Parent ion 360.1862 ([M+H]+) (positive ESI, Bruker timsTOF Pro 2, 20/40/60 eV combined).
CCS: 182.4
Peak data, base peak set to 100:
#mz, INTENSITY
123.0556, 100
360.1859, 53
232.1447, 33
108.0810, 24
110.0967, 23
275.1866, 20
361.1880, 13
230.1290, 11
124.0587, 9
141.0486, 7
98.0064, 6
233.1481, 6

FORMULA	C18H25N5OS
SMILES	CCc1cc(C(=O)N2CCC3(CC2)CC3N(C)Cc2nccs2)[nH]n1
